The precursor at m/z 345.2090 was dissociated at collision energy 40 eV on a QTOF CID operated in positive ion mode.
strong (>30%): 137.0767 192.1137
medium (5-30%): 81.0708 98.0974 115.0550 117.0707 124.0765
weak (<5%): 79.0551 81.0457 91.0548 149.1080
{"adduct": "[M+H]+", "formula": "C19H25FN4O", "name": "N-[1-(3-fluoro-4-methylphenyl)ethyl]-4-[(1H-pyrazol-1-yl)methyl]piperidine-1-carboxamide", "smiles": "Cc1ccc(C(C)NC(=O)N2CCC(Cn3cccn3)CC2)cc1F"}
